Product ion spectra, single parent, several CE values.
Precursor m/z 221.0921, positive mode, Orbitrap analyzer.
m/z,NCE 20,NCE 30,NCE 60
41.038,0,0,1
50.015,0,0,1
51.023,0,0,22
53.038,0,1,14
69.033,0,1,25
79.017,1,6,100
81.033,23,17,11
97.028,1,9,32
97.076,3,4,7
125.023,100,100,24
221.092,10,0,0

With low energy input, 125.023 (C6H5O3+) is the prominent product ion; with high energy input, 79.017 (C5H3O+) is.
Determine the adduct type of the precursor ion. [M+H]+. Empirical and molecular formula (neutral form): C11H12N2O3. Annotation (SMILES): Cc1cc(C)n(Cc2ccc(C(=O)O)o2)n1.
